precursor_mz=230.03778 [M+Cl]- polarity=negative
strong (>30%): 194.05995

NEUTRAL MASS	195.0684
FORMULA	C13H9NO
CLASS	Organoheterocyclic compounds > Quinolines and derivatives
NP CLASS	Alkaloids; Anthranilic acid alkaloids
SMILES	O=c1c2ccccc2[nH]c2ccccc12
NAME	acridone
REPORTED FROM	Thamnosma montana
INSTRUMENT	Orbitrap ID-X
COLLISION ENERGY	NCE 60
